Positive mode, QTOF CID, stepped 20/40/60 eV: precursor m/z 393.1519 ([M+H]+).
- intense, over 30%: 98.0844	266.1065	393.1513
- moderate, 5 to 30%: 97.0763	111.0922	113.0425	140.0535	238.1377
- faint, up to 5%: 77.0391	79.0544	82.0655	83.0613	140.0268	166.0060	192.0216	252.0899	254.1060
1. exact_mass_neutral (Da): 392.1438
2. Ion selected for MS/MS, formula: C19H26ClN4OS+
3. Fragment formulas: 266.1065 C13H17ClN3O+; 238.1377 C12H20N3S+; 140.0535 C7H10NS+; 140.0268 C7H7ClN+; 111.0922 C6H11N2+; 98.0844 C5H10N2+; 97.0763 C5H9N2+; 83.0613 C4H7N2+
4. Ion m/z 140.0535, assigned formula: C7H10NS+
5. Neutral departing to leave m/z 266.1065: C6H9NS
6. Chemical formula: C19H25ClN4OS
7. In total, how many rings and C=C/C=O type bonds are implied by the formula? 9
8. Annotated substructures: amide, tertiary amine, benzene ring, piperazine, thiazole, aryl chloride
9. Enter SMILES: c1(C(C)C)cnc(CN2CCN(CC(=O)Nc3ccccc3Cl)CC2)s1
10. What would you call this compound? N-(2-chlorophenyl)-2-(4-{[5-(propan-2-yl)-1,3-thiazol-2-yl]methyl}piperazin-1-yl)acetamide
